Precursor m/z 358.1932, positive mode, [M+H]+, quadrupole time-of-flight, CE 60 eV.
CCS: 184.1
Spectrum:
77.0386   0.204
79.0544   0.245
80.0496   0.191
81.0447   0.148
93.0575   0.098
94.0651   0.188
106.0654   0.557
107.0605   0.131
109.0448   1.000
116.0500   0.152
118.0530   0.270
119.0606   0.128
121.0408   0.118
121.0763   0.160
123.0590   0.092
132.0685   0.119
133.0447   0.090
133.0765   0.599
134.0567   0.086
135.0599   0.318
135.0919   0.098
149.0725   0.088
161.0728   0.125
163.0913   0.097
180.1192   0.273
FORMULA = C20H24FN3O2
PRECURSOR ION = C20H25FN3O2+
DIAGNOSTIC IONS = 109.0448 = fluorobenzyl; 77.0386 = phenyl
GROUPS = amide; benzene ring; pyrrolidine; pyrazole; aryl fluoride
SMILES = O=C(c1c[nH]nc1C1CCOCC1)N1CCC(Cc2ccc(F)cc2)C1
